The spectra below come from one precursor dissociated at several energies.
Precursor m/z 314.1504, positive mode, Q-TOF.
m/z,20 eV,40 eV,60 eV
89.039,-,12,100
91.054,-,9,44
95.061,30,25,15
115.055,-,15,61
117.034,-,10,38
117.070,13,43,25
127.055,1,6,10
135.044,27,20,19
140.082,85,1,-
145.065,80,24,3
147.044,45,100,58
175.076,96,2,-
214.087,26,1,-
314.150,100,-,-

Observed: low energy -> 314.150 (C17H20N3O3+) base peak; high energy -> 89.039 (C7H5+) base peak.
- Which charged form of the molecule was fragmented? [M+H]+
- Fragment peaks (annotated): 214.087 C13H12NO2+; 175.076 C11H11O2+; 147.044 C9H7O2+; 145.065 C10H9O+; 140.082 C6H10N3O+; 135.044 C8H7O2+; 117.070 C9H9+; 117.034 C8H5O+
- Formula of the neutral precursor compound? C17H19N3O3
- Structure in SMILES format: Cc1cnn(CC(=O)NCC2(c3ccc4c(c3)OCO4)CC2)c1
- Substance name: N-{[1-(1,3-dioxaindan-5-yl)cyclopropyl]methyl}-2-(4-methyl-1H-pyrazol-1-yl)acetamide
